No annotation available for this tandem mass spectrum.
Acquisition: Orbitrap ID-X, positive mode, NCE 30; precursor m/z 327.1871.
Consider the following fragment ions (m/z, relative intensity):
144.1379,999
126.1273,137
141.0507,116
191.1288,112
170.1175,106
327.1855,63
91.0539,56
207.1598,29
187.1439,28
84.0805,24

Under [M+H]+, neutral M equals 327.1871 - 1.0073 = 326.1798 Da.
Candidates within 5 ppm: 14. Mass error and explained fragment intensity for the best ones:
C11H26N4O7 -1.0 ppm, 81%
C17H24F2N2O2 -2.3 ppm, 91%
C12H30N4O2S2 -3.7 ppm, 81%
Since C17H24F2N2O2 explains more fragment intensity than any rival, it was chosen (-2.3 ppm, RDBE 6).
Identify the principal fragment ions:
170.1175 C9H16NO2+, loss of C8H9F2N
144.1379 C8H18NO+, loss of C9H7F2NO
141.0507 C8H7F2+, loss of C9H18N2O2
126.1273 C8H16N+, loss of C9H9F2NO2
91.0539 C7H7+, loss of C10H18F2N2O2; benzyl/tropylium
Which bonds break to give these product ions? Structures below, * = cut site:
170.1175 *C(=O)N1CCC(CC)(CO)CC1
144.1379 *N1CCC(CC)(CO)CC1
141.0507 *C(C)c1ccc(F)cc1F
126.1273 *CC1(CC)CCN(*)CC1
Our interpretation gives N-[(1R)-1-(2,4-difluorophenyl)ethyl]-4-ethyl-4-(hydroxymethyl)piperidine-1-carboxamide (C17H24F2N2O2): CCC1(CO)CCN(C(=O)NC(C)c2ccc(F)cc2F)CC1
